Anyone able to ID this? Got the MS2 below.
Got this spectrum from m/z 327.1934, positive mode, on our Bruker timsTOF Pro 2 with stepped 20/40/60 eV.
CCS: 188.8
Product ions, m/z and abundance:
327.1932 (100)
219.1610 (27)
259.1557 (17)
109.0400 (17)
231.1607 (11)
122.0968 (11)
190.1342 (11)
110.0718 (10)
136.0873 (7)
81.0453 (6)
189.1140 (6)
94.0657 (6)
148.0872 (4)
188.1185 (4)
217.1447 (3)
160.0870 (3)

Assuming [M+H]+, what neutral mass results? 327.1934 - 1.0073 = 326.1861 Da.
Q: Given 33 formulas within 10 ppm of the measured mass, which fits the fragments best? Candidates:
C14H23FN6O2 -1.6 ppm, 88%
C17H22N6O +1.9 ppm, 100%
C15H27N4O2P -3.2 ppm, 88%
C14H26N6OS -8.5 ppm, 88%
Given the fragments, C17H22N6O is the most plausible formula (+1.9 ppm; RDBE 10).
Fragments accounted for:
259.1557 C14H19N4O+, loss of C3H4N2
231.1607 C13H19N4+, loss of C4H4N2O
219.1610 C12H19N4+, loss of C5H4N2O
122.0968 C8H12N+, loss of C9H11N5O
109.0400 C5H5N2O+, loss of C12H18N4
Proposed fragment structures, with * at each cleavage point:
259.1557 *CC(=O)N1CC(c2nc(C3CC3)n[nH]2)C(C2CC2)C1
219.1610 *N1CC(c2nc(C3CC3)n[nH]2)C(C2CC2)C1
109.0400 *C(=O)Cn1ccnc1
Result: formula C17H22N6O, SMILES c1nccn1CC(=O)N1CC(c2nc(C3CC3)n[nH]2)C(C2CC2)C1
